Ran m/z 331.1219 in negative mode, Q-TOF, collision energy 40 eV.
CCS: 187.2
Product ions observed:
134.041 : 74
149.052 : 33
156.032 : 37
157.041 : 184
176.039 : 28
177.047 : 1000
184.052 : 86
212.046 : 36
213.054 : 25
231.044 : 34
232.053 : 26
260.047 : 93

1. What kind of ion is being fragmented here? [M-H]-
2. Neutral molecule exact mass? 332.1285
3. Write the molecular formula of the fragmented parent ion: C16H16FN4O3-
4. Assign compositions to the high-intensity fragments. 260.047 C12H7FN3O3-, 212.046 C11H6N3O2-, 184.052 C10H6N3O-, 177.047 C9H6FN2O-, 157.041 C9H5N2O-, 156.032 C9H4N2O-, 149.052 C8H6FN2-, 134.041 C8H5FN-
5. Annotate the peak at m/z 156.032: C9H4N2O-
6. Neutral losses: C4H9N (pyrrolidine) to 260.047
7. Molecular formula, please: C16H17FN4O3
8. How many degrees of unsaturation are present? 10
9. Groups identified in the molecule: amide; urea; benzene ring; pyrrolidine; aryl fluoride
10. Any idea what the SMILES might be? N1(C(=O)NCC(=O)Nc2nc(-c3ccccc3F)co2)CCCC1
